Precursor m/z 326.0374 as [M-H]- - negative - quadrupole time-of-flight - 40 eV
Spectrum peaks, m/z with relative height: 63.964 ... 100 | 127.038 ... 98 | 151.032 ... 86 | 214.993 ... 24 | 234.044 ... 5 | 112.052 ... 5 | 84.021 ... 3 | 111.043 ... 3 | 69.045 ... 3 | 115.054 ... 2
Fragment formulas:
151.032 C9H8Cl-, 112.052 C4H6N3O-, 63.964 O2S-
Any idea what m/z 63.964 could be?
O2S-
Which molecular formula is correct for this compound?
C13H14ClN3O3S
Substructures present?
phenol, benzene ring, aryl chloride
SMILES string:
CCn1c(O)nnc1S(=O)(=O)C1CCc2c(Cl)cccc21
